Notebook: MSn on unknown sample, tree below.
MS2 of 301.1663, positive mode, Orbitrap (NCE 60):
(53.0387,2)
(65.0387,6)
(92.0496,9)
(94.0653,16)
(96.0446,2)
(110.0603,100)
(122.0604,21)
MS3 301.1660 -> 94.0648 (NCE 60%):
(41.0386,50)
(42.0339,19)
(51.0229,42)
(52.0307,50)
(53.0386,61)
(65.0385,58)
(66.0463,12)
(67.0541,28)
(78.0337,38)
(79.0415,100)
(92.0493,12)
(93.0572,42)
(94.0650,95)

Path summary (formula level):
C16H21N4O2+ -(C10H13N3O2)-> C6H8N+
1. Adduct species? [M+H]+
2. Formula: C16H20N4O2
3. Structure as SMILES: COc1ncccc1CN(C)C(=O)c1n[nH]c2c1CCCC2
4. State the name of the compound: N-[(2-METHOXYPYRIDIN-3-YL)METHYL]-N-METHYL-4,5,6,7-TETRAHYDRO-1H-INDAZOLE-3-CARBOXAMIDE
